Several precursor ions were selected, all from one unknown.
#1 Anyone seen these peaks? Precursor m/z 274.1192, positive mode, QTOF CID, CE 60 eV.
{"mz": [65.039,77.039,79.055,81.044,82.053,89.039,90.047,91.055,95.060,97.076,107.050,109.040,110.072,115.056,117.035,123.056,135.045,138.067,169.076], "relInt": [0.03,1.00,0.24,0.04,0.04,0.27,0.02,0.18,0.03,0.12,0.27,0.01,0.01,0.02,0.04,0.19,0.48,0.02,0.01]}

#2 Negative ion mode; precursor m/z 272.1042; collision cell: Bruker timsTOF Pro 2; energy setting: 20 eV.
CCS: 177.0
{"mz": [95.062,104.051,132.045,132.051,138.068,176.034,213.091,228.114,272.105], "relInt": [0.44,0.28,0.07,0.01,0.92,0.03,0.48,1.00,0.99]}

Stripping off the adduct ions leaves 273.1119 from 274.1192 as [M+H]+; 273.1115 from 272.1042 as [M-H]-.
FORMULA	C14H15N3O3
FRAGMENTS	from the [M-H]- precursor, 228.114 C13H14N3O-, 138.068 C6H8N3O-, 132.045 C8H6NO-, 104.051 C7H6N-, 95.062 C5H7N2-
SMILES	c1ccc(C(=O)O)cc1CNC(=O)c1cc(C)nn1C
